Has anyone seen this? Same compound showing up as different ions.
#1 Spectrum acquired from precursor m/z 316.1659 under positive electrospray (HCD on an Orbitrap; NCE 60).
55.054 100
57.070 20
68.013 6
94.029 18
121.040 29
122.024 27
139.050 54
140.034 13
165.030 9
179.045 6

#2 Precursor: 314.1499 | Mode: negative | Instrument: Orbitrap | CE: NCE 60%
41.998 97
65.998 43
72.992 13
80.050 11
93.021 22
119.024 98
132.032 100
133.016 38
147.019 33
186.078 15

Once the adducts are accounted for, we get 315.1586 from 316.1659 as [M+H]+; 315.1572 from 314.1499 as [M-H]-.
{"formula": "C17H21N3O3", "fragments": "from the [M+H]+ precursor, 139.050 C6H7N2O2+; 122.024 C6H4NO2+; 121.040 C6H5N2O+; 57.070 C4H9+; 55.054 C4H7+", "smiles": "CC(C)(C)c1cc(NC(=O)c2ccnc(OCC3CC3)c2)on1"}
